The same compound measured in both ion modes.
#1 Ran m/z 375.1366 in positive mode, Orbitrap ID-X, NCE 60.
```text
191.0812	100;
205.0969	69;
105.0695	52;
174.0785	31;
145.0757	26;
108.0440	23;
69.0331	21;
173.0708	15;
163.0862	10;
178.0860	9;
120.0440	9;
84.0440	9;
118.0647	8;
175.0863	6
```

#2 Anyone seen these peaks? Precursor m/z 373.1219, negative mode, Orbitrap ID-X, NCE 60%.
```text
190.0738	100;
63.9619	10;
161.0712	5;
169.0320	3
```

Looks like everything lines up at 374.1293 from 375.1366 as [M+H]+; 374.1292 from 373.1219 as [M-H]- neutral.
Suggest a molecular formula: C19H22N2O4S. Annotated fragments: from the [M+H]+ precursor, 205.0969 C11H13N2O2+; 191.0812 C10H11N2O2+; 174.0785 C10H10N2O+; 145.0757 C9H9N2+; 105.0695 C8H9+. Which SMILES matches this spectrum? O=S(=O)(CCc1ccccc1)Nc1ccc(OC)c(N2CCCC2=O)c1.
